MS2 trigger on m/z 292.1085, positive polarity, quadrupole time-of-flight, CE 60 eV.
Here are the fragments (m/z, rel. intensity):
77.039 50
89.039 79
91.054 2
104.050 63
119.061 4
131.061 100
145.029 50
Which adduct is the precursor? [M+H]+. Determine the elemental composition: C17H13N3O2. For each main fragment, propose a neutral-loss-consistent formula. 145.029 C9H5O2+; 131.061 C8H7N2+; 119.061 C7H7N2+; 89.039 C7H5+; 77.039 C6H5+. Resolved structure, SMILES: O=C(NCc1nc2ccccc2[nH]1)c1cc2ccccc2o1.
